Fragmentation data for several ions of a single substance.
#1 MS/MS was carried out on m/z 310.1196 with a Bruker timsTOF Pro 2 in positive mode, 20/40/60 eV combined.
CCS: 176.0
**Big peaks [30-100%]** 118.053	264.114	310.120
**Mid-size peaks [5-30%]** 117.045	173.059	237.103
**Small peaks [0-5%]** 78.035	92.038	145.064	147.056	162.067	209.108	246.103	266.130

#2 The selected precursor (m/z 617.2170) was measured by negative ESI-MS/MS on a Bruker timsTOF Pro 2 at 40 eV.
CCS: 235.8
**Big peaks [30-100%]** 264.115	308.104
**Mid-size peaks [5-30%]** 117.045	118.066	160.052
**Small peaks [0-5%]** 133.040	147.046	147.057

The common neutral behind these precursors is 309.1123 from 310.1196 as [M+H]+, 309.1121 from 617.2170 as [2M-H]-.
FORMULA	C17H15N3O3
FRAGMENTS	from the [2M-H]- precursor, 308.104 C17H14N3O3-; 264.115 C16H14N3O-; 160.052 C8H6N3O-; 118.066 C8H8N-; 117.045 C7H5N2-
SMILES	n12ccnc1ccc(C(=O)NC(Cc1ccccc1)C(=O)O)c2
NAME	(2R)-2-({imidazo[1,2-a]pyridin-6-yl}formamido)-3-phenylpropanoic acid
